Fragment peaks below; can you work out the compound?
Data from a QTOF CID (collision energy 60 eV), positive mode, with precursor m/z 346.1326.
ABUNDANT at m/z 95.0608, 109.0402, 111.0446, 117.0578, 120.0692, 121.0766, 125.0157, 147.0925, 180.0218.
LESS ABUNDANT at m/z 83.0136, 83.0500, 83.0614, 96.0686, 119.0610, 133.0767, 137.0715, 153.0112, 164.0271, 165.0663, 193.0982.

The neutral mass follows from [M+H]+ as 346.1326 - 1.0073 = 345.1253 Da.
Accurate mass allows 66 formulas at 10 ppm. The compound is C18H20ClN3O2 (+2.7 ppm, 10 rings plus double bonds).
Working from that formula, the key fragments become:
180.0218 C9H7ClNO+, loss of C9H14N2O
147.0925 C9H11N2+, loss of C9H10ClNO2
133.0767 C8H9N2+, loss of C10H12ClNO2
125.0157 C7H6Cl+, loss of C11H15N3O2; chlorobenzyl
121.0766 C7H9N2+, loss of C11H12ClNO2
117.0578 C8H7N+, loss of C10H14ClN2O2
111.0446 C6H7O2+, loss of C12H14ClN3
109.0402 C5H5N2O+, loss of C13H16ClNO
95.0608 C5H7N2+, loss of C13H14ClNO2
Explained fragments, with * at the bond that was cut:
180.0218 *C(=O)N1Cc2ccc(Cl)cc2C1
117.0578 *c1ccc2c(c1)CN(*)C2
111.0446 *C(=O)C1CCCOC1*
109.0402 *OC(*)c1nccn1C
Verdict: Cn1ccnc1C1OCCCC1C(=O)N1Cc2ccc(Cl)cc2C1 (formula C18H20ClN3O2).
